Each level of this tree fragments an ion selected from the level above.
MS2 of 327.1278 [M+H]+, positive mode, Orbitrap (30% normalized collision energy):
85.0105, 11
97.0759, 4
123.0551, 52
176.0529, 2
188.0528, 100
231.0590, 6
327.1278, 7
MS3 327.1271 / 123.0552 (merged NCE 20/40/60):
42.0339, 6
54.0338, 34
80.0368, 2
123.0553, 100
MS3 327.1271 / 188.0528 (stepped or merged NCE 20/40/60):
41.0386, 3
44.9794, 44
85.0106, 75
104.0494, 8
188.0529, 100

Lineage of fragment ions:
C17H19N4OS+, minus C11H12N2S gives C6H7N2O+
C17H19N4OS+, minus C6H9N3O gives C11H10NS+
Formula:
C17H18N4OS
Assigned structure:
Cc1cc(C(=O)NCCc2csc(-c3ccccc3)n2)n(C)n1
